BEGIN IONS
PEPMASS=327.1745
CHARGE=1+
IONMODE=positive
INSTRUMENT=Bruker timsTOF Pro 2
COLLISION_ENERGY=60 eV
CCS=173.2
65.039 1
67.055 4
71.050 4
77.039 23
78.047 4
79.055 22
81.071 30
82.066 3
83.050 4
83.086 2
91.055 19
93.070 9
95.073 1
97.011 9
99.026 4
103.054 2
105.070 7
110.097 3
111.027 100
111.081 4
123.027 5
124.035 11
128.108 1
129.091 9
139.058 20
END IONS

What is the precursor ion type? [M+H]+. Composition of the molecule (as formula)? C16H26N2O3S. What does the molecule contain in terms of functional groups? alcohol, urea, thiophene. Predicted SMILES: N(C(=O)NCC1(CO)CCOCC1)C(C)Cc1ccc(C)s1.
